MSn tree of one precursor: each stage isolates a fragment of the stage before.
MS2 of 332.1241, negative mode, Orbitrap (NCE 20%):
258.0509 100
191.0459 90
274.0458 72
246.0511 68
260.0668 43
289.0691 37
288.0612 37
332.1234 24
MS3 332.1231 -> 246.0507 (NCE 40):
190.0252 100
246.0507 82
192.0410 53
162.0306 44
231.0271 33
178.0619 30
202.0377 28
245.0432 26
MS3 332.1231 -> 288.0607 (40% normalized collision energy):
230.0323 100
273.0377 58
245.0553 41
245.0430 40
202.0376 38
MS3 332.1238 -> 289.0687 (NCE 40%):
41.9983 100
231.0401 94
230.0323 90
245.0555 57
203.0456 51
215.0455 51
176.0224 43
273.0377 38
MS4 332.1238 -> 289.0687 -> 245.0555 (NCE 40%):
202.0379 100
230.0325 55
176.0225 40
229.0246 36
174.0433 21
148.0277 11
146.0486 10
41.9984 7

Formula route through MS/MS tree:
C16H18N3O5- -(C5H10O)-> C11H8N3O4-
C16H18N3O5- -(C3H8)-> C13H10N3O5-
C16H18N3O5- -(C3H7)-> C13H11N3O5- -(CH2NO)-> C12H9N2O4-
{"adduct": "[M-H]-", "formula": "C16H19N3O5", "class": "Pyrimidines and pyrimidine derivatives", "smiles": "COC1=Cc2c(nc3n(c2=O)C(C)C(=O)NC3(O)C(C)C)OC=C1"}
